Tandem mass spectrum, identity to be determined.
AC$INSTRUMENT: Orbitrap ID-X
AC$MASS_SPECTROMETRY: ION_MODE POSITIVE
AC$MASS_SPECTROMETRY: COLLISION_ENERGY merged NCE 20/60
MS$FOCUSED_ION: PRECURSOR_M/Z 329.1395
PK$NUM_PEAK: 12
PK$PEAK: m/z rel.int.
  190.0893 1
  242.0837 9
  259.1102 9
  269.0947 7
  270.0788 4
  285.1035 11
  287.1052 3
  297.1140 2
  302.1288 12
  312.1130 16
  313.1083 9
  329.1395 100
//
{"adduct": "[M+H]+", "formula": "C20H16N4O", "groups": "methoxy; aniline nitrogen; benzene ring; pyridine; pyrimidine", "smiles": "c1cccc(-c2cc(-c3cccc(OC)c3)c3c(N)ncnc3n2)c1"}
